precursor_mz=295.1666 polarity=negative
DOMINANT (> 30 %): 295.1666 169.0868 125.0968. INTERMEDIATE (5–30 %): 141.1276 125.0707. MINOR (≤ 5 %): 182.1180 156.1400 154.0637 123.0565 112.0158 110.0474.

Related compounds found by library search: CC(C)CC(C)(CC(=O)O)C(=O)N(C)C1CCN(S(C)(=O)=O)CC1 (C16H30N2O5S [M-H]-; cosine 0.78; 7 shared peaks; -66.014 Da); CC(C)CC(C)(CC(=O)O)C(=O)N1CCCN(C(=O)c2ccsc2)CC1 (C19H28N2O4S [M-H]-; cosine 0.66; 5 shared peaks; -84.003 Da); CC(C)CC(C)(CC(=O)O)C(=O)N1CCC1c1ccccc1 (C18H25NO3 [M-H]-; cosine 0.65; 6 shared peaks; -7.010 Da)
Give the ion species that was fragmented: [M-H]-
Exact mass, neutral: 296.1736
Neutral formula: C15H24N2O4
Write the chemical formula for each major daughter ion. 169.0868 C9H13O3-; 141.1276 C9H17O-; 125.0968 C8H13O-; 125.0707 C6H9N2O-; 112.0158 C5H4O3-
Best-matching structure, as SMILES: Cc1noc(C)c1N(C)C(=O)C(C)(CC(=O)O)CC(C)C
Instrument: Bruker timsTOF Pro 2
Energy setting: stepped 20/40/60 eV
Collision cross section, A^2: 170.0
